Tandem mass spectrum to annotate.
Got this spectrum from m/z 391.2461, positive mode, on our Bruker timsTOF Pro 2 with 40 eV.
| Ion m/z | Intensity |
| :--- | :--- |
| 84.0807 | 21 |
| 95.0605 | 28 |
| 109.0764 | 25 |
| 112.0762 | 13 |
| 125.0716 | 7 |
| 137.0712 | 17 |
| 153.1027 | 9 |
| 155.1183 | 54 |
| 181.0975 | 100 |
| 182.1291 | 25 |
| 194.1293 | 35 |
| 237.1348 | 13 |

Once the [M+H]+ adduct is accounted for, M = 391.2461 - 1.0073 = 390.2388 Da.
Formula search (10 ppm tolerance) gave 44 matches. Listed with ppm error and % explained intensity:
C19H30N6O3 +2.3 ppm, 100%
C14H31ClN10O +4.5 ppm, 100%
C13H31N10O2P +4.9 ppm, 100%
C14H28F2N10O -7.0 ppm, 100%
C17H29F3N6O +8.5 ppm, 100%
Tied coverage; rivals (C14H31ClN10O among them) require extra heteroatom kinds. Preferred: C19H30N6O3, +2.3 ppm, RDBE 8.
Diagnostic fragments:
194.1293 C10H16N3O+, loss of C9H15N3O2
182.1291 C9H16N3O+, loss of C10H15N3O2
181.0975 C9H13N2O2+, loss of C10H18N4O
155.1183 C8H15N2O+, loss of C11H16N4O2
109.0764 C6H9N2+, loss of C13H22N4O3
95.0605 C5H7N2+, loss of C14H24N4O3
84.0807 C5H10N+, loss of C14H21N5O3; tetrahydropyridinium (piperidine type)
The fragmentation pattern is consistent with CN1CCOC(CNC(=O)NC2CC3CCCCN3C2=O)C1c1cnn(C)c1, formula C19H30N6O3.
